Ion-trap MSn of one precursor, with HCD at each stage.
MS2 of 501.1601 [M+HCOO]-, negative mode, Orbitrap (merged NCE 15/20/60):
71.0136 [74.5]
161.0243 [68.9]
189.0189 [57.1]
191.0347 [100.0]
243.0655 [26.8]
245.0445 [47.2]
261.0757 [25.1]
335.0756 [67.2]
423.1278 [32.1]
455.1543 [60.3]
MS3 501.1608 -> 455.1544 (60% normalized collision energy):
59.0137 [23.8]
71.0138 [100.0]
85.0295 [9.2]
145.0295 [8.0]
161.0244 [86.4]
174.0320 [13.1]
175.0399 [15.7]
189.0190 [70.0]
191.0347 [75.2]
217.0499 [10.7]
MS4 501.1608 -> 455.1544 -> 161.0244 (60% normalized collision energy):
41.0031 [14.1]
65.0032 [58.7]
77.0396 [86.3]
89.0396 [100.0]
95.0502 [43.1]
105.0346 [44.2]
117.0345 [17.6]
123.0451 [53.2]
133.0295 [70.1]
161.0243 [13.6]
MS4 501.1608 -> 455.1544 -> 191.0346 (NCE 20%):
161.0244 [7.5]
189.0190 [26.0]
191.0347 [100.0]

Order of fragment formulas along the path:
C22H29O13- -(CH2O2)-> C21H27O11- -(C12H22O8)-> C9H5O3-
FORMULA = C21H28O11
SMILES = COc1cc2oc(=O)ccc2cc1C(OC1OC(CO)C(O)C(O)C1O)C(O)C(C)(C)O
